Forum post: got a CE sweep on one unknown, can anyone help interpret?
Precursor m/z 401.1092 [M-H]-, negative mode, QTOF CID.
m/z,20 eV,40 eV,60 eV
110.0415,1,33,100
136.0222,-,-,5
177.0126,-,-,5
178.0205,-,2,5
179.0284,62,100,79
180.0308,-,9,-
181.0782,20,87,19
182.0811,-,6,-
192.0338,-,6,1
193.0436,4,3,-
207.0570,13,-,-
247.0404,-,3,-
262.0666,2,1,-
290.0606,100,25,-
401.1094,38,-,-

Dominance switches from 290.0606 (C13H12N3O3S-) to 110.0415 (C6H5FN-) across the collision energy range.
1. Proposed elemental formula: C19H19FN4O3S
2. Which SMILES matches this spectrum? Cc1sc2ncn(CC(=O)N(C)CC(=O)Nc3ccc(F)cc3)c(=O)c2c1C
